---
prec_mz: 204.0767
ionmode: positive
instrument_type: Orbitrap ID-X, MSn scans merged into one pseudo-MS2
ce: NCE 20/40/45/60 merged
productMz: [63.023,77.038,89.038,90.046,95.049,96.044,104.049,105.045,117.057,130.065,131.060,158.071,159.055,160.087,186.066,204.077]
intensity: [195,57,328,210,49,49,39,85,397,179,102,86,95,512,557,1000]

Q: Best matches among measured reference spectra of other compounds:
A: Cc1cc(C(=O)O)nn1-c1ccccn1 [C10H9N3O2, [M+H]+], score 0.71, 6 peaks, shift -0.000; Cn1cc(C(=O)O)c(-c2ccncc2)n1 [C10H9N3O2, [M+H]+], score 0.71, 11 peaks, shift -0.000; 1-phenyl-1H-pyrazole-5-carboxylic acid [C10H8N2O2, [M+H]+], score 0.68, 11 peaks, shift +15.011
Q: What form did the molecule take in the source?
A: [M+H]+
Q: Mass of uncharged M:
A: 203.0695
Q: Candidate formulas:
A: C10H9N3O2 (-0.3 ppm), C7H13ClF3N (+2.8 ppm), C5H10ClN7 (+4.0 ppm), C5H12F3N3S (-4.8 ppm)
Q: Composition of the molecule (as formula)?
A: C10H9N3O2
Q: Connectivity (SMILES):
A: c1ncccc1-c1nn(C)cc1C(=O)O
